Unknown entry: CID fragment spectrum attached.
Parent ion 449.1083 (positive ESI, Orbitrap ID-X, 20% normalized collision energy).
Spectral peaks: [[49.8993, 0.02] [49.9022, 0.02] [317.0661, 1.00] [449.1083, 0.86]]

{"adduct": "[M+H]+", "neutral_mass": "448.1006", "precursor_ion": "C21H21O11+", "fragments": "317.0661 C16H13O7+", "neutral_losses": "C5H8O4 (an anhydropentose) to 317.0661", "formula": "C21H20O11", "rdbe": "12", "class": "Flavonoids / Flavonoid glycosides", "np_class": "Shikimates and Phenylpropanoids; Flavonoids", "groups": "phenol; alcohol; methoxy; glycoside; benzene ring", "smiles": "COc1c(-c2ccc(O)c(OC3OCC(O)C(O)C3O)c2)oc2cc(O)cc(O)c2c1=O", "name": "Quercetin 3-methyl ether 3'-xyloside"}
